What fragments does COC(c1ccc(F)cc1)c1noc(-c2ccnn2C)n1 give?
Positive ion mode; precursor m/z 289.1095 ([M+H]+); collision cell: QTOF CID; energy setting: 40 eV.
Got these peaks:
83.024=36%
91.054=10%
95.029=9%
109.044=66%
111.061=12%
123.025=10%
139.056=100%
CCS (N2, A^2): 172.2
